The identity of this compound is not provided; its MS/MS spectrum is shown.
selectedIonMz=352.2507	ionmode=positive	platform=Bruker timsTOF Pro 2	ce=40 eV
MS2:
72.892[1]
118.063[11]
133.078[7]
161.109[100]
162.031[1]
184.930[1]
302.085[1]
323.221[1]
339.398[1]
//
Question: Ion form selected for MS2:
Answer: [M+H]+
Question: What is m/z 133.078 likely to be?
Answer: C8H9N2+
Question: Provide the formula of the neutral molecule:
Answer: C21H29N5
Question: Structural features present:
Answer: secondary amine, tertiary amine, aniline nitrogen, pyridine, pyrrolidine
Question: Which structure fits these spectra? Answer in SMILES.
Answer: CN1CCC(CNCc2ccc(N3CCCC3)nc2)C1c1cccnc1
Question: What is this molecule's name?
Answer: {[(2R,3S)-1-methyl-2-(pyridin-3-yl)pyrrolidin-3-yl]methyl}({[6-(pyrrolidin-1-yl)pyridin-3-yl]methyl})amine
